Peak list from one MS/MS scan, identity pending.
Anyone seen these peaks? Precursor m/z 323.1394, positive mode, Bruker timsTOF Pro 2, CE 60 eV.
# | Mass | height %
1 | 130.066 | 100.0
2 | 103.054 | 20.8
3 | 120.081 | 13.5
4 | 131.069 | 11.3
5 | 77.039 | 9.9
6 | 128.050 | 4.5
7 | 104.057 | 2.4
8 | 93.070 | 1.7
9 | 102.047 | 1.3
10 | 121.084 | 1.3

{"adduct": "[M+H]+", "neutral_mass": "322.1317", "precursor_ion": "C19H19N2O3+", "fragments": "130.066 C9H8N+; 128.050 C9H6N+; 120.081 C8H10N+; 103.054 C8H7+; 77.039 C6H5+", "diagnostic_ions": "130.066 = indolylmethyl (quinolinium), 120.081 = phenylalanine immonium, 77.039 = phenyl", "formula": "C19H18N2O3", "rdbe": "12", "class": "Carboxylic acids and derivatives", "groups": "carboxylic acid; amide; benzene ring; indole", "smiles": "O=C(Cc1c[nH]c2ccccc12)NC(Cc1ccccc1)C(=O)O", "name": "indole-3-acetyl-phenylalanine"}
